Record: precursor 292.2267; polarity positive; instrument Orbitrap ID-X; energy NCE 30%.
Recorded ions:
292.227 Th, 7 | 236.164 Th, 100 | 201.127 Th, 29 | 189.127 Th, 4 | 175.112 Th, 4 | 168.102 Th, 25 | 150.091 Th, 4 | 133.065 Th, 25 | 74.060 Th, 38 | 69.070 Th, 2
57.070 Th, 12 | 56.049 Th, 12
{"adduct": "[M+H]+", "formula": "C18H29NO2", "smiles": "CC(C)(C)NCC(O)COc1ccccc1C1CCCC1", "name": "penbutolol"}
